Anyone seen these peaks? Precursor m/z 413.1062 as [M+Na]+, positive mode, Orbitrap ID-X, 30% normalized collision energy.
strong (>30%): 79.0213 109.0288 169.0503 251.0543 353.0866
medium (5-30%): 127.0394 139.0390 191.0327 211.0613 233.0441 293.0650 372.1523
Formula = C16H22O11
Class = Organic acids and derivatives > Carboxylic acids and derivatives
Smiles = CC(=O)OCC1OC(OC(C)=O)C(OC(C)=O)C(OC(C)=O)C1OC(C)=O
Name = beta-D-Glucose pentaacetate
